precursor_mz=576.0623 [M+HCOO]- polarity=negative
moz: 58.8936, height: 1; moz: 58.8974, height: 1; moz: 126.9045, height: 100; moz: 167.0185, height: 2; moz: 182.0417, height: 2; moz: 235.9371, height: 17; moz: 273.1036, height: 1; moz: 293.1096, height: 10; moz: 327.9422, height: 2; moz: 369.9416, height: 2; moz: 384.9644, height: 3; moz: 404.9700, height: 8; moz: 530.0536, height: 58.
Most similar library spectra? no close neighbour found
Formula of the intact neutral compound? C21H21F3IN3O2
Product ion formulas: 530.0536 C21H20F3IN3O2-, 235.9371 C6H4FIN-, 126.9045 I-
Diagnostic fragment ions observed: 126.9045 = iodide
Which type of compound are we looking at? Benzoic acids and derivatives
What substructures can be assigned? amide; alcohol; secondary amine; aniline nitrogen; benzene ring; piperidine; aryl fluoride
Suggested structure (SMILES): O=C(c1ccc(F)c(F)c1Nc1ccc(I)cc1F)N1CC(O)(C2CCCCN2)C1
Any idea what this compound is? Cobimetinib
Which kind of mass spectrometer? Orbitrap ID-X, MSn scans merged into one pseudo-MS2
Energy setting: NCE 15/20/40/60 merged
